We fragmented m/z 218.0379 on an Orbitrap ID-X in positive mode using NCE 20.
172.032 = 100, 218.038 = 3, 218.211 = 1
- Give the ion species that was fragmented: [M+H]+
- Neutral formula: C9H9ClFNO2
- What's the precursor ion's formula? C9H10ClFNO2+
- MS2 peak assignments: 172.032 C8H8ClFN+
- Can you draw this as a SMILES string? OC(=O)C(N)Cc1c(F)cccc1Cl
- Common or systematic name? 2-CHLORO-6-FLUORO-DL-PHENYLALANINE
